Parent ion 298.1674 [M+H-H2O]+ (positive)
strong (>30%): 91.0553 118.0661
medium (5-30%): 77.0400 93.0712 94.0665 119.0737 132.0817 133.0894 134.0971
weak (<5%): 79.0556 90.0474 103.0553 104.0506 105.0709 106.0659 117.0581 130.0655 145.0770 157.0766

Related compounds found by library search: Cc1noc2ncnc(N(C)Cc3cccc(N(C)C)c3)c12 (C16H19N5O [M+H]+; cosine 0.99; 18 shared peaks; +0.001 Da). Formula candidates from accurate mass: C16H21N5O2 (+3.7 ppm), C8H26ClN9S (-4.3 ppm), C11H27FN3O4P (-5.2 ppm), C12H27ClFN3O3 (-5.7 ppm); 22 CHNOPSFCl formulas within 10 ppm. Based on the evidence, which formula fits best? C16H21N5O2. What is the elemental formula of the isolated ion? C16H20N5O+. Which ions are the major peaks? 105.0709 C8H9+; 94.0665 C6H8N+; 93.0712 C7H9+; 91.0553 C7H7+; 90.0474 C7H6+; 79.0556 C6H7+; 77.0400 C6H5+. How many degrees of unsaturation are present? 9. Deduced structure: c1cc(-c2nnn(CC(=O)NCC3CCCO3)n2)ccc1CC. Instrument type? Bruker timsTOF Pro 2. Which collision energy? 60 eV. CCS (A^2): 172.5.
